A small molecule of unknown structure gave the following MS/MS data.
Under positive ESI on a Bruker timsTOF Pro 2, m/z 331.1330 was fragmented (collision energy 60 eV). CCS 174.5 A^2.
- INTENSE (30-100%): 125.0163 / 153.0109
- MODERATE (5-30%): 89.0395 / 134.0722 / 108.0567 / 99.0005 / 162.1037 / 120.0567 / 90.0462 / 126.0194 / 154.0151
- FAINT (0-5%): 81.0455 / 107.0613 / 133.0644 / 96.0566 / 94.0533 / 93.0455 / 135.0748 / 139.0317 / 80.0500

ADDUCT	[M+H]+
FORMULA	C17H19ClN4O
SMILES	Cc1ccc(C(=O)NC2CCCN(c3cccnn3)C2)c(Cl)c1
NAME	2-chloro-4-methyl-N-[1-(pyridazin-3-yl)piperidin-3-yl]benzamide
